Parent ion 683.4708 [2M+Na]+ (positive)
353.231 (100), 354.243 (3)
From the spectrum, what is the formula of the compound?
C19H30N4O
Fragment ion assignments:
353.231 C19H30N4NaO+
Instrument:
Bruker timsTOF Pro 2
CE:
40 eV
Collision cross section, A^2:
264.9
